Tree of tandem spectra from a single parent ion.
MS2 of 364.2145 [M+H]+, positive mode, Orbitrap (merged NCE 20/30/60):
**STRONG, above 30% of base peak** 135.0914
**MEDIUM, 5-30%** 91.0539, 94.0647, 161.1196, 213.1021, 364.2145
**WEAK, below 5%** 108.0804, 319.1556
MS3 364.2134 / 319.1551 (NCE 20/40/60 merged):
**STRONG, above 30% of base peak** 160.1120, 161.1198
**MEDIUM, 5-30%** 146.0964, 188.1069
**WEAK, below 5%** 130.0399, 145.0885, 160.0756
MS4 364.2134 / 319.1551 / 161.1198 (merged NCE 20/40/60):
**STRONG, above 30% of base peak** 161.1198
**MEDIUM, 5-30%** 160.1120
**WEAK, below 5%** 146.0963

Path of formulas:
C21H26N5O+, minus C2H7N gives C19H19N4O+
Formula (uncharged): C21H25N5O
Give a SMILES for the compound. CCc1c(C(=O)NC2CCCc3nn(C)cc32)cnn1Cc1ccccc1
